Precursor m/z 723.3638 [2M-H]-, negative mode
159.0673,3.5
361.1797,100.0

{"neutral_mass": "362.1855", "formula": "C20H22N6O", "fragments": "361.1797 C20H21N6O-, 159.0673 C8H7N4-", "smiles": "Cc1ccc(N2CCC(C(=O)Nc3ccc(-c4nnc[nH]4)cc3)CC2)nc1", "instrument": "Bruker timsTOF Pro 2", "collision_energy": "60 eV", "ccs": "285.9"}
